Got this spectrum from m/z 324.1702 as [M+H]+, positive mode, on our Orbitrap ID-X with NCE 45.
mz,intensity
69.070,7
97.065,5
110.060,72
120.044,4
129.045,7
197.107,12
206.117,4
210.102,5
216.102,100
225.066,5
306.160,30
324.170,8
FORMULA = C19H21N3O2
SMILES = Cc1ccnc(NC(=O)c2cccc(NC(=O)C3CCCC3)c2)c1
